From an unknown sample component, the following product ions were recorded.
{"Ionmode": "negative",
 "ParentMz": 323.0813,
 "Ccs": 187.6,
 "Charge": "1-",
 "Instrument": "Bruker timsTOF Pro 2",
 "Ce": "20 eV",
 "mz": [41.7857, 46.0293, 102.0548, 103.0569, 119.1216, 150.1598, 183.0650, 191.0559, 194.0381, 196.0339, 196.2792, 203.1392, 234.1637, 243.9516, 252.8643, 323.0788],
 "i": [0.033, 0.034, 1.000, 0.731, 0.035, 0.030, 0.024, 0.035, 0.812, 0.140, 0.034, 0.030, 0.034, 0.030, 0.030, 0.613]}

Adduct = [M-H]-
Formula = C15H17ClN2O4
Smiles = CN(CCC(=O)O)C(=O)C1CCN(c2cccc(Cl)c2)C1=O
